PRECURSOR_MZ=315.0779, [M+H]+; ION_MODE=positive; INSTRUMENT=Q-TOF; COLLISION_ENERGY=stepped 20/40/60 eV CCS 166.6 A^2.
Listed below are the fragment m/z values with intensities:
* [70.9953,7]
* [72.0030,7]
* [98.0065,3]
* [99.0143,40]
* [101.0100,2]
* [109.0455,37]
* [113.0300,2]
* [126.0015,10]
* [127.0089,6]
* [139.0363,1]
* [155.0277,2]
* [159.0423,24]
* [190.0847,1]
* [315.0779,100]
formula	C14H13F3N2OS
smiles	Cc1ncsc1C(=O)N(C)C(c1ccccc1)C(F)(F)F
